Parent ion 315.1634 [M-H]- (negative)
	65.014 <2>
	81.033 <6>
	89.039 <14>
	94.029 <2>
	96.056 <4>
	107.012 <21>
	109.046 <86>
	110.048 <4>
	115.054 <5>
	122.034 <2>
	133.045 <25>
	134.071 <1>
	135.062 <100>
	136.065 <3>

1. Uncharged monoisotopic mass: 316.1699
2. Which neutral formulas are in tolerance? C14H22F2N4O2 (-1.3 ppm), C17H21FN4O (+2.3 ppm), C13H26F2O6 (+2.9 ppm), C20H20N4 (+5.9 ppm), C12H21F5N4 (+6.4 ppm); 25 CHNOPSFCl formulas within 10 ppm
3. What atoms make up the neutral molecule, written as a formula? C17H21FN4O
4. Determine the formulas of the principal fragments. 135.062 C9H8F-; 133.045 C9H6F-; 115.054 C9H7-; 109.046 C7H6F-; 107.012 C4HN3O-; 96.056 C4H6N3-; 89.039 C7H5-; 81.033 C5H5O-
5. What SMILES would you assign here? Cn1nccc1NC(=O)N1CCC(Cc2cccc(F)c2)CC1
6. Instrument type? Bruker timsTOF Pro 2
7. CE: 60 eV
8. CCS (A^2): 184.7
